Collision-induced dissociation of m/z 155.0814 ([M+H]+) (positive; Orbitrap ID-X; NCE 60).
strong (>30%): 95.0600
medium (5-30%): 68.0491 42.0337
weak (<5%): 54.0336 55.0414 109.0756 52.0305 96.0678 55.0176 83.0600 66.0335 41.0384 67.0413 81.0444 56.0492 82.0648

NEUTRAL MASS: 154.0742
FORMULA: C7H10N2O2
FRAGMENTS: 109.0756 C6H9N2+, 95.0600 C5H7N2+
NEUTRAL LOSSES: CH2O2 (formic acid (or H2O + CO)) to 109.0756; C2H4O2 (acetic acid) to 95.0600
RDBE: 4
SMILES: Cn1nccc1CCC(=O)O
